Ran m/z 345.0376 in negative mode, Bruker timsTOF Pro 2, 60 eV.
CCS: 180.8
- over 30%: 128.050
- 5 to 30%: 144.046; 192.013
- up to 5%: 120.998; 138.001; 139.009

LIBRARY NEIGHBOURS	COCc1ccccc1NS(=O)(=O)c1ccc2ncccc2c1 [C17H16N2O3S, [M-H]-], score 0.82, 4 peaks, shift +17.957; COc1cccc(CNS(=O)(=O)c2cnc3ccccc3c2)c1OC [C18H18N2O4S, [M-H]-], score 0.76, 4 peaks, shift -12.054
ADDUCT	[M-H]-
FORMULA	C16H14N2O3S2
FRAGMENTS	192.013 C9H6NO2S-, 138.001 C6H4NOS-, 128.050 C9H6N-
RDBE	11
SMILES	O=S(=O)(Nc1ccc(S(C)=O)cc1)c1ccc2ncccc2c1
NAME	N-(4-methanesulfinylphenyl)quinoline-6-sulfonamide
